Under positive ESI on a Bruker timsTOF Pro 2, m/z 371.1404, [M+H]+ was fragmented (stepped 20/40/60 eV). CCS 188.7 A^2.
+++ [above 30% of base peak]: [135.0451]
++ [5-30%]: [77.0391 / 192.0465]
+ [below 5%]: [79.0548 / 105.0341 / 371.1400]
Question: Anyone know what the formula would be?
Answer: C20H19FN2O4
Question: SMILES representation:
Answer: CCN(Cc1ccc2c(c1)OCO2)C(=O)c1cc2c(cc1F)NC(=O)CC2
Question: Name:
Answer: N-[(1,3-dioxaindan-5-yl)methyl]-N-ethyl-7-fluoro-2-oxo-1,2,3,4-tetrahydroquinoline-6-carboxamide
